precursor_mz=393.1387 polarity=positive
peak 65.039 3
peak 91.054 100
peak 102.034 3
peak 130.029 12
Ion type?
[M+H]+
Neutral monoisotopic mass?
392.1307
Molecular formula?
C21H20N4O2S
Fragment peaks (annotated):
130.029 C8H4NO+, 91.054 C7H7+
Anyone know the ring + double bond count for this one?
14
Name:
2-benzyl-4-[5-(butan-2-ylsulfanyl)-1,3,4-oxadiazol-2-yl]-1,2-dihydrophthalazin-1-one
Enter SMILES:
CCC(C)Sc1nnc(-c2nn(Cc3ccccc3)c(=O)c3ccccc23)o1
MS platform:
Bruker timsTOF Pro 2
CE:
60 eV
CCS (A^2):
197.1
